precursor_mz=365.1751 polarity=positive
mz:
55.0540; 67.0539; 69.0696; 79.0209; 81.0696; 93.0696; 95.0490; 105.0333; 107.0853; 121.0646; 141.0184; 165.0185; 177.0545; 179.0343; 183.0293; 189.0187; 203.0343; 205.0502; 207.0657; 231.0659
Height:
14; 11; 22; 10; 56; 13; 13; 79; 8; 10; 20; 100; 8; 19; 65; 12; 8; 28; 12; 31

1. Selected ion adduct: [M+H]+
2. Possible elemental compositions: C23H24O4 (+1.0 ppm), C11H25ClN10S (+1.5 ppm), C18H27F3O2S (-1.5 ppm), C21H26F2OS (+1.6 ppm), C11H27F2N4O5P (-2.4 ppm); 33 CHNOPSFCl formulas within 5 ppm
3. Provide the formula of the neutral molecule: C23H24O4
4. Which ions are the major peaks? 231.0659 C13H11O4+; 105.0333 C7H5O+; 81.0696 C6H9+
5. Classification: Benzophenones
6. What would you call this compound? Clusiacyclol A
7. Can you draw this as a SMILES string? C(=O)(c1ccccc1)c1c(O)cc2c(c1O)C1C3C(CCC3(C)O2)C1(C)C
8. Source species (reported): Clusia multiflora
9. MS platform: Orbitrap ID-X
10. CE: 60% (normalized)
